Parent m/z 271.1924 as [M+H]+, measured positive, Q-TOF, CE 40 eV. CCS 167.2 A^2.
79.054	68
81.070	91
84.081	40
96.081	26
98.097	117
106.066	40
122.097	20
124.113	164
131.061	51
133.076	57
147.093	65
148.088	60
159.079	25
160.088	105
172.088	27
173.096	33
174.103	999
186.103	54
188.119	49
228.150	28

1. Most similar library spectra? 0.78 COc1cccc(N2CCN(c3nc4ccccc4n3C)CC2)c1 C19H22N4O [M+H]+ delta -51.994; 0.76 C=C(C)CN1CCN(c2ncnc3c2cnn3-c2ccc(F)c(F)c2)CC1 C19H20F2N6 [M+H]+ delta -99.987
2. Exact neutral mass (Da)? 270.1844
3. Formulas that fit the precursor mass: C16H22N4 (+2.5 ppm), C15H27ClN2 (-4.3 ppm), C10H24F2N4O2 (-6.0 ppm), C15H26O4 (+7.5 ppm); 6 CHNOPSFCl formulas within 10 ppm
4. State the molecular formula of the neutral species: C16H22N4
5. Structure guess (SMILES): Cc1cc(C)c(C#N)c(N2CCN3CCCCC3C2)n1
